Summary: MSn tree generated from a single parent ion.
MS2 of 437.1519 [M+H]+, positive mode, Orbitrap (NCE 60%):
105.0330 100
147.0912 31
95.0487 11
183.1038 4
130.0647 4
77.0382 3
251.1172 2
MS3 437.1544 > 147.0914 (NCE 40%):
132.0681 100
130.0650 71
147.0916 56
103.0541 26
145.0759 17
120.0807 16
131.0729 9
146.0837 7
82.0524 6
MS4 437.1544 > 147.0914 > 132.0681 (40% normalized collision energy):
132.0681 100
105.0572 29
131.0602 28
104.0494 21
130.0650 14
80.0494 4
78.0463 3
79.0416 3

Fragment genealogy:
C24H25N2O4S+ -(C15H14O4S)-> C9H11N2+ -(CH3)-> C8H8N2+
FORMULA: C24H24N2O4S
SMILES: O=C(c1ccccc1)N1CCCc2cc(NS(=O)(=O)CCOc3ccccc3)ccc21
